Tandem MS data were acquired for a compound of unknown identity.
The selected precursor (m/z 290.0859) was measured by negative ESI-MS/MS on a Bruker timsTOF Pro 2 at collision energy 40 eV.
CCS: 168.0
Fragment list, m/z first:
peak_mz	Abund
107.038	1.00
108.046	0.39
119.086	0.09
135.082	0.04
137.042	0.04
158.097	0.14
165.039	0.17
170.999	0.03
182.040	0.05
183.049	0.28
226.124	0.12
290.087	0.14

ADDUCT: [M-H]-
FORMULA: C15H17NO3S
GROUPS: phenol, aniline nitrogen, sulfonamide, benzene ring
SMILES: Cc1cc(C)c(S(=O)(=O)Nc2cccc(O)c2)cc1C
